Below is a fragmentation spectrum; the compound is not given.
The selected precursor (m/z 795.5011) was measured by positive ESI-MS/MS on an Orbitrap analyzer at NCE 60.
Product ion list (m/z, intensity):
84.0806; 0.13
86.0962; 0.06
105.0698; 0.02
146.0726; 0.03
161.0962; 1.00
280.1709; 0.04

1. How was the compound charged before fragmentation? [M+H]+
2. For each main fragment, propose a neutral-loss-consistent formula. 161.0962 C11H13O+; 86.0962 C5H12N+; 84.0806 C5H10N+
3. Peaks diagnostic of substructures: 86.0962 = leucine/isoleucine immonium
4. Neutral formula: C43H66N6O8
5. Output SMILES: CCN(CC)CCCCC(NC(=O)C(CC(C)C)NC(=O)C(C)NC(=O)C(Cc1ccccc1)NC(=O)c1ccc(C(C)(C)C)cc1)C(=O)NC(CO)C(=O)OC
